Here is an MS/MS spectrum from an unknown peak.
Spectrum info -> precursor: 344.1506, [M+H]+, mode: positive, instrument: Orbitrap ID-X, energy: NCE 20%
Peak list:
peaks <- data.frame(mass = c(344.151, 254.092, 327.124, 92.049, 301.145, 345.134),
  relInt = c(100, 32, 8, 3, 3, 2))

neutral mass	343.1433
precursor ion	C20H18N5O+
fragments	327.124 C20H15N4O+; 92.049 C6H6N+
neutral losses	H3N (ammonia) to 327.124
formula	C20H17N5O
rdbe	15
groups	amide; benzene ring; pyridine; pyrazole; pyrimidine
smiles	c1(-c2cc(C)n3nc(C(=O)NCc4cccnc4)cc3n2)ccccc1
